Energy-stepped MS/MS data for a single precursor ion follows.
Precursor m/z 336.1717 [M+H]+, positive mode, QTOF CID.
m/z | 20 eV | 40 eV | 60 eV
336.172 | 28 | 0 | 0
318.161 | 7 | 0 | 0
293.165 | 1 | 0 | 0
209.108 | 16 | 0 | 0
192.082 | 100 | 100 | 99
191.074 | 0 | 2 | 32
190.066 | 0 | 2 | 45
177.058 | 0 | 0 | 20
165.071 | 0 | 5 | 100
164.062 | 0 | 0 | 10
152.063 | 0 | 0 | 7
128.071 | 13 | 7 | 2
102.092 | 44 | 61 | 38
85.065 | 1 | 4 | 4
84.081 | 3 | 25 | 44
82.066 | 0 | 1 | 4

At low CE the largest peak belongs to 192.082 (C14H10N+); by high CE, 165.071 (C13H9+) is largest.
Question: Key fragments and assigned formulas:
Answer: 209.108 C14H13N2+; 192.082 C14H10N+; 191.074 C14H9N+; 190.066 C14H8N+; 177.058 C13H7N+; 165.071 C13H9+; 128.071 C6H10NO2+; 102.092 C5H12NO+
Question: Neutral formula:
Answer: C20H21N3O2
Question: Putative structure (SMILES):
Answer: N#Cc1ccccc1-c1ccc(CNC(=O)N2CCCC2CO)cc1
